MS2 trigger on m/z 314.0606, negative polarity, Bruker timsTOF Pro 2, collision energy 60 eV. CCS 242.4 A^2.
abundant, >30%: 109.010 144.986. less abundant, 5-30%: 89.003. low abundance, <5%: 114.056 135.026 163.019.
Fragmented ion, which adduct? [M-H]-
Chemical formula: C14H15ClFNO4
Report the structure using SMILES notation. CC(Oc1ccc(F)cc1Cl)C(=O)N1CCCC1C(=O)O
